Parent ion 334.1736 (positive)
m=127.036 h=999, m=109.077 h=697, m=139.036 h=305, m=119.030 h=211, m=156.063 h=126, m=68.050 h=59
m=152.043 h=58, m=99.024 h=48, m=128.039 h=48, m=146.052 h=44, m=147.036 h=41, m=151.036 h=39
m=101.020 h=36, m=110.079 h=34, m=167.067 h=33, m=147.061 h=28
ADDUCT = [M+H]+
FORMULA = C18H21F2N3O
PRECURSOR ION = C18H22F2N3O+
FRAGMENTS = 156.063 C8H8F2N+; 152.043 C9H6F2+; 151.036 C9H5F2+; 139.036 C8H5F2+; 127.036 C7H5F2+; 119.030 C8H4F+; 109.077 C6H9N2+; 68.050 C4H6N+
SMILES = Cc1n[nH]c(C)c1CCC(=O)NC1(c2ccc(F)cc2F)CCC1
INSTRUMENT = Bruker timsTOF Pro 2
COLLISION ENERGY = 60 eV
